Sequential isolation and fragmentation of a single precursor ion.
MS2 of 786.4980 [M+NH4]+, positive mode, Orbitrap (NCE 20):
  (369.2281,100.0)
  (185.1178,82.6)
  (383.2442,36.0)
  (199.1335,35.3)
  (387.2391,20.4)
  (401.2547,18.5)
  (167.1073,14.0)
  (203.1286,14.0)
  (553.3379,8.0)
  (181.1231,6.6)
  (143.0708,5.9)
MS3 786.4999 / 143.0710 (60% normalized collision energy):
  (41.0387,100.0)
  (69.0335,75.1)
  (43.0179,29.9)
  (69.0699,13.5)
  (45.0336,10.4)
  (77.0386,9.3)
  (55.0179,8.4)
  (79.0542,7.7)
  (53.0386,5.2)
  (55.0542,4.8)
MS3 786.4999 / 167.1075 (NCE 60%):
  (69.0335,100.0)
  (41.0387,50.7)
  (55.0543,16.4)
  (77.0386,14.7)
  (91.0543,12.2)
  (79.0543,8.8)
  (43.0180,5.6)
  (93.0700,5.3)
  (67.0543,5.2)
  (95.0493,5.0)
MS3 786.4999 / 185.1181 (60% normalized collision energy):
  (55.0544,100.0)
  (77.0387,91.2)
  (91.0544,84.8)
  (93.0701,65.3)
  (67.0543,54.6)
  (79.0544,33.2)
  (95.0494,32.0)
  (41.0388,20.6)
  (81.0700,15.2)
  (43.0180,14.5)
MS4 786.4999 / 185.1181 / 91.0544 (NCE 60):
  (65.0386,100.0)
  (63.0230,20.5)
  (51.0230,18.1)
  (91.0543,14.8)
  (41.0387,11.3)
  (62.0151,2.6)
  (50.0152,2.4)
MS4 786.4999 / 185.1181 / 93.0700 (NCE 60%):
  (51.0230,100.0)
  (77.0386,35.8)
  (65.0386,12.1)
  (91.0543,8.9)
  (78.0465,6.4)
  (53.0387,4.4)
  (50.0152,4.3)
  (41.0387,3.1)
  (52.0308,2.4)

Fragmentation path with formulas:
C41H72NO13+, minus C34H61NO10 gives C7H11O3+
C41H72NO13+, minus C31H57NO11 gives C10H15O2+
C41H72NO13+, minus C31H55NO10 gives C10H17O3+, minus C3H10O3 gives C7H7+
C41H72NO13+, minus C31H55NO10 gives C10H17O3+, minus C3H8O3 gives C7H9+
1. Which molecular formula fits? C41H68O13
2. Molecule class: Tetracarboxylic acids and derivatives
3. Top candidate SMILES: CCC(O)CC1CCC(C(C)C(=O)OC(C)CC2CCC(C(C)C(=O)OC(C)CC3CCC(C(C)C(=O)OC(C)CC4CCC(C(C)C(=O)O)O4)O3)O2)O1
